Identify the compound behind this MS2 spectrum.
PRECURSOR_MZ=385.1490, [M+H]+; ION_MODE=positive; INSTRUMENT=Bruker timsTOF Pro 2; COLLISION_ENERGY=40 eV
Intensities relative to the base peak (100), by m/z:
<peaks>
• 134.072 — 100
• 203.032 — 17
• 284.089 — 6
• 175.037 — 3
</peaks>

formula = C17H19F3N4O3
smiles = COCc1nc2n(n1)CC(NC(=O)c1cccc(OCC(F)(F)F)c1)CC2
